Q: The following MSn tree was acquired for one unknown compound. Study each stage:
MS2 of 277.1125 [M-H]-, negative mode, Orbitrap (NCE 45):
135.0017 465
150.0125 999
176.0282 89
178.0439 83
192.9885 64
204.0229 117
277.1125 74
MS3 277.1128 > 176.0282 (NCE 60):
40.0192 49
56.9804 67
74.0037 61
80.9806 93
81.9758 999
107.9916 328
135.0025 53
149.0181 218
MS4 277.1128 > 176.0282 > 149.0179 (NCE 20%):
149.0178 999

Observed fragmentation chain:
C13H17N4OS- -(C5H11NO)-> C8H6N3S- -(CHN)-> C7H5N2S-
Candidate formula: C13H18N4OS
Annotated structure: CC(Nc1ncnc2ccsc12)C(=O)NC(C)(C)C
